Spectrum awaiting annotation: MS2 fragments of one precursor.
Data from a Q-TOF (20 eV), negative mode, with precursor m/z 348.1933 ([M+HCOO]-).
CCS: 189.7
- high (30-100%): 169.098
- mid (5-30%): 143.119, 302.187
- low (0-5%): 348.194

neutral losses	CH2O2 (formic acid from the adduct) to 302.187
formula	C17H25N3O2
smiles	CCC(C)NC(=O)C(C)NC(=O)NC1CC1c1ccccc1
